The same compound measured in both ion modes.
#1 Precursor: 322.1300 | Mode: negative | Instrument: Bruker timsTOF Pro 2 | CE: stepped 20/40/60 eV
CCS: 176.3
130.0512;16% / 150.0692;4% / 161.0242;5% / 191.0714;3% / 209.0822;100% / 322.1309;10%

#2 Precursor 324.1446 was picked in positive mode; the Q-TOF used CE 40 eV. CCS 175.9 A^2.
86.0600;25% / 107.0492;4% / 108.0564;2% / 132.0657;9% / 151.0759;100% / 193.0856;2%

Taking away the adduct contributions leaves 323.1373 from 322.1300 as [M-H]-, 323.1373 from 324.1446 as [M+H]+.
What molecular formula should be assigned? C16H21NO6. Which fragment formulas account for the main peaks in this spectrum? from the [M+H]+ precursor, 151.0759 C9H11O2+, 132.0657 C5H10NO3+, 107.0492 C7H7O+, 86.0600 C4H8NO+. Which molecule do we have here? 4-[3-(3,4-dimethoxyphenyl)propanoyl]morpholine-3-carboxylic acid. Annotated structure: COc1ccc(CCC(=O)N2CCOCC2C(=O)O)cc1OC.
